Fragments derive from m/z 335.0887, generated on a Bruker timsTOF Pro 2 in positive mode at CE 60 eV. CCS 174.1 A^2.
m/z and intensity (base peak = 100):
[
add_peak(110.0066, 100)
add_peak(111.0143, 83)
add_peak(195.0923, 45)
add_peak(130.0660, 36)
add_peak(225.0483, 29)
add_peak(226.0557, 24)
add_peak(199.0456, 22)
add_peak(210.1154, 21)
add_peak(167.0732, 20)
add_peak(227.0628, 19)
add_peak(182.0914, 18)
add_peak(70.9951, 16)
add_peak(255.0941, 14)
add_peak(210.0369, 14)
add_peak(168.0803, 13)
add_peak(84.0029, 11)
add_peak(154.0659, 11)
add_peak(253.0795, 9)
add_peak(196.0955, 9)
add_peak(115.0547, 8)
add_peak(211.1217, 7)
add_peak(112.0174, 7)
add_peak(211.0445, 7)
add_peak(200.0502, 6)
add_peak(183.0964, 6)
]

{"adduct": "[M+H]+", "neutral_mass": "334.0810", "precursor_ion": "C16H19N2O2S2+", "fragments": "255.0941 C15H15N2S+, 227.0628 C13H11N2S+, 226.0557 C13H10N2S+, 225.0483 C13H9N2S+, 199.0456 C12H9NS+, 130.0660 C9H8N+, 111.0143 C5H5NS+, 110.0066 C5H4NS+", "formula": "C16H18N2O2S2", "rdbe": "9", "groups": "aniline nitrogen, benzene ring, thiazole, alkyne", "smiles": "C#Cc1cccc(N(CC)Cc2csc(CS(C)(=O)=O)n2)c1", "name": "N-ethyl-3-ethynyl-N-{[2-(methanesulfonylmethyl)-1,3-thiazol-4-yl]methyl}aniline"}
